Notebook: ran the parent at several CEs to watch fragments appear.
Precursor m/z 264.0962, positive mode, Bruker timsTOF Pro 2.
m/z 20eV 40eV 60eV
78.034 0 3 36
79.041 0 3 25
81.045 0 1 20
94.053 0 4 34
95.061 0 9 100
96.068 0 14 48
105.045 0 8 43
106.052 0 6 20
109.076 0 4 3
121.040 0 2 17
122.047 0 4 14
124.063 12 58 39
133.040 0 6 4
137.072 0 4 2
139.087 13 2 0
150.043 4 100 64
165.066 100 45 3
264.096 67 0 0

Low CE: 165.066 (C8H9N2O2+) most intense. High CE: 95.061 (C5H7N2+) most intense.
Which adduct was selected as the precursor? [M+H]+
Which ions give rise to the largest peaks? 165.066 C8H9N2O2+, 150.043 C7H6N2O2+, 139.087 C7H11N2O+, 124.063 C6H8N2O+, 122.047 C6H6N2O+, 121.040 C6H5N2O+, 106.052 C6H6N2+, 105.045 C6H5N2+
Which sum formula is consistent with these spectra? C10H12F3N3O2
In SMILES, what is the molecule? COc1ncc(C)cc1NC(=O)NCC(F)(F)F
Name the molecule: 1-(2-methoxy-5-methylpyridin-3-yl)-3-(2,2,2-trifluoroethyl)urea
